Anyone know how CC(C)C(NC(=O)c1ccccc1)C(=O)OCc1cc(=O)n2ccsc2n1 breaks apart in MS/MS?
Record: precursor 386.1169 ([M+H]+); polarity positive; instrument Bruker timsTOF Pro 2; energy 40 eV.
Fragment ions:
>30%: 105.0338 [C7H5O+] | 5-30%: 77.0389 [C6H5+]	176.1074 [C11H14NO+] | <5%: 183.0229
